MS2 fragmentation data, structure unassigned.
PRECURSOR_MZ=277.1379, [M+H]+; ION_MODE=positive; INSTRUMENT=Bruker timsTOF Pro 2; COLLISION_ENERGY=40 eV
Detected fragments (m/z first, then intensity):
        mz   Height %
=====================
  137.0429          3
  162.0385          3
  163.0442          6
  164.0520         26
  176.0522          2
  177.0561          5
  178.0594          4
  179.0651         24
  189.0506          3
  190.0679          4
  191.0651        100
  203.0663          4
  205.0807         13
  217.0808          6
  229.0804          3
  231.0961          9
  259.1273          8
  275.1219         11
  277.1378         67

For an [M+H]+ ion, the uncharged species has mass 277.1379 - 1.0073 = 276.1306 Da.
formula_candidates=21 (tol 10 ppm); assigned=C15H20N2OS; error=+3.6 ppm; rdbe=7
Diagnostic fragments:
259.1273 C15H19N2S+, loss of water (H2O)
231.0961 C13H15N2S+, loss of C2H6O
217.0808 C12H13N2S+, loss of C3H8O
205.0807 C11H13N2S+, loss of C4H8O
191.0651 C10H11N2S+, loss of C5H10O
190.0679 C11H12NS+, loss of C4H9NO
179.0651 C9H11N2S+, loss of C6H10O
164.0520 C9H10NS+, loss of C6H11NO
163.0442 C9H9NS+, loss of C6H12NO
Suggested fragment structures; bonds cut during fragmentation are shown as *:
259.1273 *CC1CCN(c2nc3c(C)c(C)ccc3s2)CC1
179.0651 *N(*)c1nc2c(C)c(C)ccc2s1
164.0520 *c1nc2c(C)c(C)ccc2s1
163.0442 *c1nc2c(C)c(C)ccc2s1
Identified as Cc1ccc2sc(N3CCC(CO)CC3)nc2c1C (molecular formula C15H20N2OS).
